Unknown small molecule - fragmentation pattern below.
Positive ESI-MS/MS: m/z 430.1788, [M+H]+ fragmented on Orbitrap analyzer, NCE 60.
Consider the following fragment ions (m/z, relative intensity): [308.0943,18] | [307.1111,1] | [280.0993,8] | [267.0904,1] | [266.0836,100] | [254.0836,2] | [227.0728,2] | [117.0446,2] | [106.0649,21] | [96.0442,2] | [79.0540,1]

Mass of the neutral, [M+H]+ basis: 430.1788 - 1.0073 = 429.1715 Da
Entry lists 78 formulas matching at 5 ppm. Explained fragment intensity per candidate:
C17H28ClN7O2S +0.4 ppm, 100%
C23H20FN7O +0.4 ppm, 100%
C16H28N7O3PS +0.8 ppm, 100%
C19H25F2N3O6 +0.9 ppm, 100%
Candidates C23H20FN7O and C19H25F2N3O6 share identical fragment coverage; final call C23H20FN7O (+0.4 ppm, RDBE 17).
Major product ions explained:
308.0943 C16H11FN5O+, loss of C7H10N2
280.0993 C15H11FN5+, loss of C8H10N2O
266.0836 C14H9FN5+, loss of C9H12N2O
106.0649 C7H8N+, loss of C16H13FN6O
The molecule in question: 3-[9-(4-FLUOROPHENYL)PYRAZOLO[1,5-A][1,2,4]TRIAZOLO[3,4-C]PYRAZIN-3-YL]-N-[2-(3-PYRIDINYL)ETHYL]PROPANAMIDE (C23H20FN7O), SMILES O=C(CCc1nnc2c3cc(-c4ccc(F)cc4)nn3ccn12)NCCc1cccnc1.
